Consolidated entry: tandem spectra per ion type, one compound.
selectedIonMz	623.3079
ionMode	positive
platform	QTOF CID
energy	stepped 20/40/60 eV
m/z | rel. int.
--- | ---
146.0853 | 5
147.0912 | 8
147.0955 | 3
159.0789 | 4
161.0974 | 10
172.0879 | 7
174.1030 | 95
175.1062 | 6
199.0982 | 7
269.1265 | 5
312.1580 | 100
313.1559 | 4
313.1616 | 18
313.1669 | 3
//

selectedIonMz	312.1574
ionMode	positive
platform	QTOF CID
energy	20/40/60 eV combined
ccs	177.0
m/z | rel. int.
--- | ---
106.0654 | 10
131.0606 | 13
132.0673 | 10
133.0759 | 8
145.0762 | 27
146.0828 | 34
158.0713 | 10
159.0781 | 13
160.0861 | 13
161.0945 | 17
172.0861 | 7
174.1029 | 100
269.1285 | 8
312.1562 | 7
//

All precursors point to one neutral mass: 311.1503 from 623.3079 as [2M+H]+; 311.1501 from 312.1574 as [M+H]+.
So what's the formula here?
C15H17N7O
Write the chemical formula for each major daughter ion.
from the [M+H]+ precursor, 174.1029 C10H12N3+, 172.0861 C10H10N3+, 160.0861 C9H10N3+, 158.0713 C9H8N3+, 106.0654 C7H8N+
Candidate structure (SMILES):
Cc1ccc(NCc2noc(C3CC3)n2)cc1-n1nnnc1C
